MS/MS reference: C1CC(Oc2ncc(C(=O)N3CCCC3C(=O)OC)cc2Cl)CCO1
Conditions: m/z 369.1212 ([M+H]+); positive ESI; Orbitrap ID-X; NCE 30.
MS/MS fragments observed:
309.100 (3) C15H18ClN2O3+
285.064 (8) C12H14ClN2O4+
240.042 (36) C11H11ClNO3+
225.043 (4) C10H10ClN2O2+
155.985 (100) C6H3ClNO2+
130.086 (4) C6H12NO2+
85.065 (4) C5H9O+
70.065 (3) C4H8N+
